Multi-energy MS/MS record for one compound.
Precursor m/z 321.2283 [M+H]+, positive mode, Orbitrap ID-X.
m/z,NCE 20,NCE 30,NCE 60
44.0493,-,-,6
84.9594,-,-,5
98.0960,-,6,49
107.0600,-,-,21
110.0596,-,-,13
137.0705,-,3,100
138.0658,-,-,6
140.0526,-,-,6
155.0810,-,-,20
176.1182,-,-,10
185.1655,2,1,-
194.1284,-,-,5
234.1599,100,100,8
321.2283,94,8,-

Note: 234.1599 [C13H20N3O+] is the top peak at low CE, replaced by 137.0705 [C7H9N2O+] once the energy is high.
1. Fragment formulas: 234.1599 C13H20N3O+; 176.1182 C10H14N3+; 137.0705 C7H9N2O+; 110.0596 C6H8NO+; 107.0600 C6H7N2+; 98.0960 C6H12N+
2. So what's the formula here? C17H28N4O2
3. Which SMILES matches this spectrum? C1CCN(Cc2n[nH]c3c2COCC3)C(CN2CCOCC2)C1
